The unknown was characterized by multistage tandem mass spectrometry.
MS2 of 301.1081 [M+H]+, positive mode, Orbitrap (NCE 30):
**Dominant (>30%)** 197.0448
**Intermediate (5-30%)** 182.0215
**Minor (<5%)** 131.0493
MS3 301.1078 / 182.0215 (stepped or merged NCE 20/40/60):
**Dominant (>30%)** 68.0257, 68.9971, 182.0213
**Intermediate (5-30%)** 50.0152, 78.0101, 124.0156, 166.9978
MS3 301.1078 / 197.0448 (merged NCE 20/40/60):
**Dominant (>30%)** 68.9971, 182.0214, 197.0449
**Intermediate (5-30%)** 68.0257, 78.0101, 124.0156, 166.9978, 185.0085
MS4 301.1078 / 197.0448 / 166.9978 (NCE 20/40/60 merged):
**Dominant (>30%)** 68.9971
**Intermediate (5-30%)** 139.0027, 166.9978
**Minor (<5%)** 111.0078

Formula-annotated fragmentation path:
C17H17O5+, minus C9H11 gives C8H6O5+
C17H17O5+, minus C8H8 gives C9H9O5+, minus C2H6 gives C7H3O5+
Question: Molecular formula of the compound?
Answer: C17H16O5
Question: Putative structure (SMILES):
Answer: COc1cc(O)c(O)c(OC)c1C(=O)C=Cc1ccccc1
